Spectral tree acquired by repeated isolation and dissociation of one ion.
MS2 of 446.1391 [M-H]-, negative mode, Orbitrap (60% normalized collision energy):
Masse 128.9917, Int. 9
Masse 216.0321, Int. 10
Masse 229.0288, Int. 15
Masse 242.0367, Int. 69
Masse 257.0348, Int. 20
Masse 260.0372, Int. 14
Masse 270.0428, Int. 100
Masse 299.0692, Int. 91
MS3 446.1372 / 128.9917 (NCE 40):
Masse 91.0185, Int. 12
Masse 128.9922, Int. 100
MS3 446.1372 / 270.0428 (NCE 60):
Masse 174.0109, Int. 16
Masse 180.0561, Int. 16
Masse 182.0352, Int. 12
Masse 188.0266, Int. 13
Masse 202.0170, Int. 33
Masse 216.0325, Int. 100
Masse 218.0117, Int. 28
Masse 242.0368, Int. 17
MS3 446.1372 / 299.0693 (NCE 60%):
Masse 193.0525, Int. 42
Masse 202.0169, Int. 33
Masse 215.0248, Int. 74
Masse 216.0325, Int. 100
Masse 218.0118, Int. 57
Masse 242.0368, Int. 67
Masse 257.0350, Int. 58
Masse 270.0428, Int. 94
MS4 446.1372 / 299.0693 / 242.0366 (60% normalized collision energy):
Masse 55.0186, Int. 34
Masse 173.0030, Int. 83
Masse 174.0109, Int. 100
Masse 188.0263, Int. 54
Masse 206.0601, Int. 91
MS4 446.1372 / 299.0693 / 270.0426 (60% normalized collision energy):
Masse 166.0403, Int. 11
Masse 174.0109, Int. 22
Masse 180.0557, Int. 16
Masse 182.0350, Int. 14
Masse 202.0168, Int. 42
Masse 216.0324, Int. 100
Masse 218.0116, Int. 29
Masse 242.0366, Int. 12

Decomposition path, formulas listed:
C24H21ClN5O2-, minus C9H9NO gives C15H12ClN4O-, minus CH3N gives C14H9ClN3O-
Proposed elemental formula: C24H22ClN5O2. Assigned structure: CCc1ccc(NC(=O)N2CCc3nc4cc(-c5ccccc5Cl)[nH]n4c(=O)c3C2)cc1.
